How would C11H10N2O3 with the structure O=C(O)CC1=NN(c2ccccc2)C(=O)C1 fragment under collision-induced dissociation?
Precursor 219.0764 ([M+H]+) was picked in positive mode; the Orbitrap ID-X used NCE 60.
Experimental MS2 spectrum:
STRONG [30-100%] at m/z 173.071,107.060,68.013,67.017.
MEDIUM [5-30%] at m/z 118.065,106.065,95.049,79.054.
